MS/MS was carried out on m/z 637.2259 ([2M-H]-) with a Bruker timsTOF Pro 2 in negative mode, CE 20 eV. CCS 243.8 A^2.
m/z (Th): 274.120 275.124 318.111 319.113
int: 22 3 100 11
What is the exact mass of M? 319.1168
What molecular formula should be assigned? C15H17N3O5
Structure, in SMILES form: CC(C)C(NC(=O)c1ccc(C(=O)O)o1)c1nc(C2CC2)no1
